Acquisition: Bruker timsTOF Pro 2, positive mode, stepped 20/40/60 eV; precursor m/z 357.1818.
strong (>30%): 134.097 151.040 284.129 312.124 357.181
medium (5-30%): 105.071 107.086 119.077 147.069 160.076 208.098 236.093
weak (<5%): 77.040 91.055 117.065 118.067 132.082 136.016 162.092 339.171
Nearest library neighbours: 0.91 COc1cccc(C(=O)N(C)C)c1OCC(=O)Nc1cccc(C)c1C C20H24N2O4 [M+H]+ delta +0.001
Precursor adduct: [M+H]+
Candidate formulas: C20H24N2O4 (+2.6 ppm), C15H33ClN2OS2 (+6.3 ppm), C14H29ClN2O6 (+8.7 ppm); 57 CHNOPSFCl formulas within 10 ppm
Write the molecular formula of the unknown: C20H24N2O4
SMILES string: COc1cccc(C(=O)N(C)C)c1OCC(=O)Nc1ccc(C)cc1C
Name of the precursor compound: 2-{[(2,4-dimethylphenyl)carbamoyl]methoxy}-3-methoxy-N,N-dimethylbenzamide
